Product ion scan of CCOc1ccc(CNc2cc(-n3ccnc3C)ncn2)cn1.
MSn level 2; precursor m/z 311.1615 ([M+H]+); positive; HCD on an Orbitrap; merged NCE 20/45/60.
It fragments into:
(311.1615, 100)  (108.0440, 47)  (176.0930, 29)  (136.0755, 22)  (83.0601, 16)  (283.1305, 12)  (80.0491, 3)  (175.0853, 2)  (159.0663, 2)  (149.0820, 2)
